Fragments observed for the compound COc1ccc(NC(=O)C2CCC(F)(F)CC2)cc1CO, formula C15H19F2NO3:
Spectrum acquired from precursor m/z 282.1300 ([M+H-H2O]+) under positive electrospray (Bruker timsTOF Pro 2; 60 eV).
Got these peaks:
{"mz": [77.038,99.059,119.049,129.019,260.110], "intensity": [0.60,1.00,0.81,0.54,0.06], "assignment": ["C6H5+","C6H8F+","C8H7O+","C8H3NO+",""]}
